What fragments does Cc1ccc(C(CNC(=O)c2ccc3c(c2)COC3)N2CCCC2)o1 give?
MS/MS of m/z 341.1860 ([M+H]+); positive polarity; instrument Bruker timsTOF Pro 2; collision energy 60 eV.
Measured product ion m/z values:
65.039:3 91.055:100 119.050:84 147.045:30
CCS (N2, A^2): 187.5
